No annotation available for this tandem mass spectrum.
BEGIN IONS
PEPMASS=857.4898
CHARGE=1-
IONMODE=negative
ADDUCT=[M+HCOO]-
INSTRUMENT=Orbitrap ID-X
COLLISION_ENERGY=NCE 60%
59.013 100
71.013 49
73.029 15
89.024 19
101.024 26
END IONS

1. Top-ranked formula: C43H72O14
2. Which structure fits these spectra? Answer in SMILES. COC1C=C2C(CCC(OC3OC(CO)C(O)C(O)C3O)C2(C)C)C2(C)CCC3(C)C(C(C)C(O)C(C=C(C)C)OC4OC(CO)C(O)C(O)C4O)CCC3(C)C12
3. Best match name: Karaviloside V
